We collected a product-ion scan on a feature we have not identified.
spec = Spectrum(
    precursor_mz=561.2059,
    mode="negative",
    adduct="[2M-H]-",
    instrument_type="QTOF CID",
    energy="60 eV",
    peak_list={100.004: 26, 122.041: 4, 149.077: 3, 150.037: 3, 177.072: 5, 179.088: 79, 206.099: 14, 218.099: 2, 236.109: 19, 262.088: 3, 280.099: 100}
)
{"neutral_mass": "281.1063", "precursor_ion": "C28H31F2N2O8-", "fragments": "280.099 C14H15FNO4-, 236.109 C13H15FNO2-, 206.099 C12H13FNO-, 179.088 C11H12FO-, 100.004 C3H2NO3-", "formula": "C14H16FNO4", "rdbe": "7", "groups": "carboxylic acid; amide; benzene ring; aryl fluoride", "smiles": "O=C(O)CNC(=O)C1(c2cccc(F)c2)CCOCC1", "name": "2-{[4-(3-fluorophenyl)oxan-4-yl]formamido}acetic acid"}
